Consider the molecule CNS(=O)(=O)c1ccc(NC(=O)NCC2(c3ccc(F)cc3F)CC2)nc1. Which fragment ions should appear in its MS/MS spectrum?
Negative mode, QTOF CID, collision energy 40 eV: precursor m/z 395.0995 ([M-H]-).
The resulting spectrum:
| mass | height [%] | Ion |
| ----- | ----- | ----- |
| 77.964 | 2 | NO2S- |
| 92.039 | 3 |  |
| 93.046 | 55 | C5H5N2- |
| 108.033 | 6 |  |
| 120.057 | 2 |  |
| 156.000 | 14 |  |
| 186.034 | 100 | C6H8N3O2S- |
Collision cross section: 192.2
